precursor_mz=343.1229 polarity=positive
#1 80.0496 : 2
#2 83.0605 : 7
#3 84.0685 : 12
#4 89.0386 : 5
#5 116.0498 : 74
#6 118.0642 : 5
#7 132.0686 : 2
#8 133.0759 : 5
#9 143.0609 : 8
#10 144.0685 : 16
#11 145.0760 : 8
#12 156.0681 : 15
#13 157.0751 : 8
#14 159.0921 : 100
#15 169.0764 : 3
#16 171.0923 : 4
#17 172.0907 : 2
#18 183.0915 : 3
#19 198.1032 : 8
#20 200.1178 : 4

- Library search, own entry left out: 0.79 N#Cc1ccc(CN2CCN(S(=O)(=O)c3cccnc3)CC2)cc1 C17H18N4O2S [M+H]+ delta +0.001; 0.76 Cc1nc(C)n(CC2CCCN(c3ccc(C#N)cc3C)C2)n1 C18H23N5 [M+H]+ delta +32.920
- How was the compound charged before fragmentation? [M+H]+
- Best-fit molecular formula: C17H18N4O2S
- Structure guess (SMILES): N#Cc1ccccc1CN1CCN(S(=O)(=O)c2cccnc2)CC1
- MS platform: Bruker timsTOF Pro 2
- Which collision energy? 40 eV
- CCS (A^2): 180.2
